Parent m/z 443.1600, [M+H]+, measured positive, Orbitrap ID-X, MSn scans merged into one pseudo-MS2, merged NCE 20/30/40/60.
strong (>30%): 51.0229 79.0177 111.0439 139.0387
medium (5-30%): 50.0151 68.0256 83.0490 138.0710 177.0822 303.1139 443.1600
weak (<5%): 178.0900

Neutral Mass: 442.1540
Precursor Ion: C23H24FN2O6+
Fragments: 139.0387 C7H7O3+, 111.0439 C6H7O2+, 79.0177 C5H3O+, 68.0256 C4H4O+, 51.0229 C4H3+
Formula: C23H23FN2O6
Rdbe: 13
Groups: ester, methoxy, tertiary amine, aniline nitrogen, benzene ring, piperazine, furan
Smiles: COC(=O)c1ccc(COc2coc(CN3CCN(c4ccccc4F)CC3)cc2=O)o1
